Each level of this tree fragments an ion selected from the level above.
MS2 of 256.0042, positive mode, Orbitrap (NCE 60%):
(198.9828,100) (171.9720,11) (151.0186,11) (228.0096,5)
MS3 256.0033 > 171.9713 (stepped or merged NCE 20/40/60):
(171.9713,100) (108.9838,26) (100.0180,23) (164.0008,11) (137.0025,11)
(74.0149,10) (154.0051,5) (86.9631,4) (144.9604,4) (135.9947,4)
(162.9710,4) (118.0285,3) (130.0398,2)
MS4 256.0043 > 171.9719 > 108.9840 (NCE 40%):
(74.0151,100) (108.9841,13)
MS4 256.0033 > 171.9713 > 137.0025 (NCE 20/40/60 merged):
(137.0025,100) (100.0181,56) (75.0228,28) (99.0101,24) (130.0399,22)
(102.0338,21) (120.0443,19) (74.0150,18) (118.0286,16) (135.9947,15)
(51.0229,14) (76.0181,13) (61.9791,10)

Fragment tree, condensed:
C10H8Cl2N3O+ -(C3H4N2O)-> C7H4Cl2N+ -(CH2ClN)-> C6H2Cl+
C10H8Cl2N3O+ -(C3H4N2O)-> C7H4Cl2N+ -(Cl)-> C7H4ClN+
Q: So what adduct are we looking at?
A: [M+H]+
Q: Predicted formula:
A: C10H7Cl2N3O
Q: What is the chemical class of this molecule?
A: Diazanaphthalenes / Benzodiazines
Q: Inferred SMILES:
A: O=C1CN2Cc3c(ccc(Cl)c3Cl)NC2=N1
Q: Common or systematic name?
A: anagrelide
